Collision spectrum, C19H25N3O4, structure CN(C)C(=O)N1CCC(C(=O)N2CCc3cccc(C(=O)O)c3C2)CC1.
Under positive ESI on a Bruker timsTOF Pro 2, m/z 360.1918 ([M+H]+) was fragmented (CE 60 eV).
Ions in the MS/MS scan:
91.0547 104
115.0546 452
117.0704 324
142.0653 637
160.0761 1000
161.0599 114
176.0710 145
204.0663 148
CCS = 185.4
